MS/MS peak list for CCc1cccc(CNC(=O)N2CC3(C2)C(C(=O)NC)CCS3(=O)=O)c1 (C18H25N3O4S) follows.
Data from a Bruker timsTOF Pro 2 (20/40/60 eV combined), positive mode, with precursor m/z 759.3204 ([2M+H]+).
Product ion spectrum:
MAJOR (above 30% of base peak): 219.081 | MODERATE (5-30%): 119.086, 153.103, 188.038, 202.054, 245.060 | MINOR (below 5%): 184.043
CCS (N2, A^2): 268.9
